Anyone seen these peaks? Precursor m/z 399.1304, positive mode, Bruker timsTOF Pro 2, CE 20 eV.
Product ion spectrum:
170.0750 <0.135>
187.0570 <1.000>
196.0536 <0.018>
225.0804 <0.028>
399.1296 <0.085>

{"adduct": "[M+H]+", "formula": "C17H20F2N4O3S", "fragments": "187.0570 C9H9F2O2+; 170.0750 C7H12N3S+", "smiles": "COc1ccc(CNC(=O)N2CCN(c3nccs3)CC2)c(OC(F)F)c1"}
